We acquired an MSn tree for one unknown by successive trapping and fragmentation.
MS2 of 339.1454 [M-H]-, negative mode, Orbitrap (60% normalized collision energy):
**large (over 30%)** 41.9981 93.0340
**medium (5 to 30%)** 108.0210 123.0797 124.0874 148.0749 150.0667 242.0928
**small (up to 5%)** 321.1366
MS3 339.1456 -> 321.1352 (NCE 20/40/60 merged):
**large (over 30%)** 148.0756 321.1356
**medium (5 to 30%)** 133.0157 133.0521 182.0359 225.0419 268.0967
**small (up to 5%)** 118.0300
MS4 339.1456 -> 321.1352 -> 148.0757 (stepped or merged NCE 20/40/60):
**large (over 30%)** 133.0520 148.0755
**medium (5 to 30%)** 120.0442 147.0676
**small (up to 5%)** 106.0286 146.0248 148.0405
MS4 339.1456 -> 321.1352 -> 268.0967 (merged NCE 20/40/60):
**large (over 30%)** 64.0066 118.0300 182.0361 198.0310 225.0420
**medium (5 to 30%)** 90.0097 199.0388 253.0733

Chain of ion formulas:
C18H19N4O3- -(H2O)-> C18H17N4O2- -(C11H9O2)-> C7H8N4-
C18H19N4O3- -(H2O)-> C18H17N4O2- -(C4H5)-> C14H12N4O2-
What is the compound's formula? C18H20N4O3
What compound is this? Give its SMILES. C#CCCOc1ccc(C(=O)Nc2c(C(N)=O)n[nH]c2C(C)C)cc1
